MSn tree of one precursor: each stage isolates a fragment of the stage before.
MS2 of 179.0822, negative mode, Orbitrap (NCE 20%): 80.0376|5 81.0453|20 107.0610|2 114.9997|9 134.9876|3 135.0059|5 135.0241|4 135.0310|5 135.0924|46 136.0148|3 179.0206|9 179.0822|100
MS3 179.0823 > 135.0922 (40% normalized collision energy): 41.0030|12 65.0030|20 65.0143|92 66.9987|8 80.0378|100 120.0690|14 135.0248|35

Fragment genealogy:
C9H11N2O2- -(CO2)-> C8H11N2-
1. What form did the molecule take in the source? [M-H]-
2. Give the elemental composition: C9H12N2O2
3. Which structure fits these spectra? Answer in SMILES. C1CC(CC(=O)O)Cc2cncn21
